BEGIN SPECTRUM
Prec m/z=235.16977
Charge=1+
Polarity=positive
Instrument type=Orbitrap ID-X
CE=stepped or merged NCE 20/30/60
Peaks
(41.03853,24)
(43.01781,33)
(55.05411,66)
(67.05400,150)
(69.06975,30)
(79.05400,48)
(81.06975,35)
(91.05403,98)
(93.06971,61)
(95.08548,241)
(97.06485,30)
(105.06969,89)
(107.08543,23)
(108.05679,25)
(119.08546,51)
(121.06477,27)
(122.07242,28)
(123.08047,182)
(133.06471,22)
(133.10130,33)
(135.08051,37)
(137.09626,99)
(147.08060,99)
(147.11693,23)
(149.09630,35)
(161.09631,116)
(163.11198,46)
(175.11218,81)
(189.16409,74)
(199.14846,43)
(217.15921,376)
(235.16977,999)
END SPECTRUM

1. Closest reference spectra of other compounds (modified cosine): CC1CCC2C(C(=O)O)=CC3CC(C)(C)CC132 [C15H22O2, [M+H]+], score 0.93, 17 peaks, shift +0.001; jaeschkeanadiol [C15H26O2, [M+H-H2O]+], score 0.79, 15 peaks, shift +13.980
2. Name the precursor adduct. [M+H]+
3. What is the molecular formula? C15H22O2
4. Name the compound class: Lipids and lipid-like molecules > Prenol lipids > Sesquiterpenoids
5. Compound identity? Isopetasol
6. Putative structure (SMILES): CC(C)=C1CC2(C)C(=CC1=O)CCC(O)C2C
